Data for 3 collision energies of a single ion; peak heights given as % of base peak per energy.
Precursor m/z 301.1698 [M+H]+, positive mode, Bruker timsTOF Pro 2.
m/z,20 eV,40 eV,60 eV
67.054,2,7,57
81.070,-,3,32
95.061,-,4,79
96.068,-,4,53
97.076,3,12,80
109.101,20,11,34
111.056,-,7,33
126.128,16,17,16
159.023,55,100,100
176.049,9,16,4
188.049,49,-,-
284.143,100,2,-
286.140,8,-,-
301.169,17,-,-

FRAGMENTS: 284.143 C13H22N3O2S+; 188.049 C6H10N3O2S+; 126.128 C8H16N+; 109.101 C8H13+; 97.076 C5H9N2+; 96.068 C5H8N2+; 95.061 C5H7N2+; 81.070 C6H9+
FORMULA: C13H24N4O2S
SMILES: Cc1n[nH]c(C)c1S(=O)(=O)NCC1(N)CCCCCC1
